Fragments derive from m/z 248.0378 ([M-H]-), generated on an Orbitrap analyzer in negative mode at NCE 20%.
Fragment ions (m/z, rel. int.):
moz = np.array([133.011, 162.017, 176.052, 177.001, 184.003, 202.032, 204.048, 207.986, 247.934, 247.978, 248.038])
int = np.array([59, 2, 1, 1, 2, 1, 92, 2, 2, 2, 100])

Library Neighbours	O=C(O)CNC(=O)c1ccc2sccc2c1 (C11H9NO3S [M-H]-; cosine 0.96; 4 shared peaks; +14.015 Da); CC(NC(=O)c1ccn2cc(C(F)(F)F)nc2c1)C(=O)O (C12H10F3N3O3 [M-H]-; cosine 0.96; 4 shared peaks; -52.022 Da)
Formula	C12H11NO3S
Fragments	204.048 C11H10NOS-, 133.011 C8H5S-
Smiles	CC(NC(=O)c1ccc2sccc2c1)C(=O)O
